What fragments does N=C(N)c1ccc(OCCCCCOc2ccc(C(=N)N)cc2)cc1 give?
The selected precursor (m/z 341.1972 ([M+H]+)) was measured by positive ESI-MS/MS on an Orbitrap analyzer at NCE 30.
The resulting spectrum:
above 30% of base peak: 137.0703 [C7H9N2O+] 324.1703 [C19H22N3O2+]
5-30%: 69.0694 [C5H9+] 100.1115 120.0438 [C7H6NO+] 188.1063 [C12H14NO+] 341.1967 [C19H25N4O2+]
below 5%: 132.0438 [C8H6NO+] 149.0701 [C8H9N2O+] 205.1329 [C12H17N2O+] 307.1428 [C19H19N2O2+]
